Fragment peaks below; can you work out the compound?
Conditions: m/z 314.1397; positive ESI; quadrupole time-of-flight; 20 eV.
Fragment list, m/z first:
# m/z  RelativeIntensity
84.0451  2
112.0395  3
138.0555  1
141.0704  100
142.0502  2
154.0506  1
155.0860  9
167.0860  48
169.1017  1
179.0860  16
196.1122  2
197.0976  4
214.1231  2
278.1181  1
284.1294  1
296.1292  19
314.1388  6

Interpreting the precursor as [M+H]+ gives M = 314.1397 - 1.0073, i.e. 313.1324 Da.
Mass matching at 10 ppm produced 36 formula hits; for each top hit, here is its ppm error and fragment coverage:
C9H21FN5O4P +2.9 ppm, 98%
C18H19NO4 +3.2 ppm, 97%
C8H17F2N7O4 +4.5 ppm, 98%
Result: C18H19NO4 (+3.2 ppm, RDBE 10). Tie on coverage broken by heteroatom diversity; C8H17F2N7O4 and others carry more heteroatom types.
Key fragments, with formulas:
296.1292 C18H18NO3+, loss of water (H2O)
179.0860 C14H11+, loss of C4H9NO4
167.0860 C13H11+, loss of C5H9NO4
155.0860 C12H11+, loss of C6H9NO4
141.0704 C11H9+, loss of C7H11NO4
Output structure O=C(O)CCC(=O)N1CC(OCc2cccc3ccccc23)C1, formula C18H19NO4.
